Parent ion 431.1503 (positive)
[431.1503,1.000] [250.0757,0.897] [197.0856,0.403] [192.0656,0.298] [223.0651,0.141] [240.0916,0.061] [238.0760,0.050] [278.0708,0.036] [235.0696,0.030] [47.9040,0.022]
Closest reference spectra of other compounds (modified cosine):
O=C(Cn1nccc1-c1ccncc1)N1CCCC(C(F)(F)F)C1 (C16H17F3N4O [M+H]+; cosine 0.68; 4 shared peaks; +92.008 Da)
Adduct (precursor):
[M+H]+
Formulas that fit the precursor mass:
C23H23FO7 (+0.6 ppm), C20H18N10S (-1.5 ppm), C19H22N6O4S (+1.6 ppm), C13H25Cl2F5N6 (-1.8 ppm); 114 CHNOPSFCl formulas within 5 ppm
Empirical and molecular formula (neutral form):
C19H22N6O4S
Ion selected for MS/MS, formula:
C19H23N6O4S+
Write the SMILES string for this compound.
COc1ccc(NC(=O)Cn2nc3nc(N4CCSCC4)ccn3c2=O)cc1OC
Any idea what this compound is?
N-(3,4-DIMETHOXYPHENYL)-2-[3-OXO-7-(THIOMORPHOLIN-4-YL)-2H,3H-[1,2,4]TRIAZOLO[4,3-A]PYRIMIDIN-2-YL]ACETAMIDE
Instrument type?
Orbitrap ID-X
Which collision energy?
NCE 20%
